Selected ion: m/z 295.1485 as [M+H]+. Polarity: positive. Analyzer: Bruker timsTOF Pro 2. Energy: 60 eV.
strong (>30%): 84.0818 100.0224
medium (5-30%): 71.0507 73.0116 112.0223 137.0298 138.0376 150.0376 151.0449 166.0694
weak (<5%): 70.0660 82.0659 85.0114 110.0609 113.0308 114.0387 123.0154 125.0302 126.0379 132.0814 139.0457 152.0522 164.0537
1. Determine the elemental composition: C15H22N2O2S
2. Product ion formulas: 112.0223 C5H6NS+, 100.0224 C4H6NS+, 84.0818 C5H10N+
3. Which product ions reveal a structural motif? 84.0818 = tetrahydropyridinium (piperidine type)
4. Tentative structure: Cc1csc(C2CCCCN2C(=O)CC2CCCO2)n1
